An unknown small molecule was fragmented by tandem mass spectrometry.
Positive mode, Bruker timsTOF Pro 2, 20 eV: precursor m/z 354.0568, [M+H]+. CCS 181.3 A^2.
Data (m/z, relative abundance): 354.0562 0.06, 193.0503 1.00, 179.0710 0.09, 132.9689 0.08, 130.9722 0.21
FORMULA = C16H16ClNO4S
SMILES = COc1cc(C(=O)N(C)Cc2ccc(Cl)s2)cc2c1OCCO2
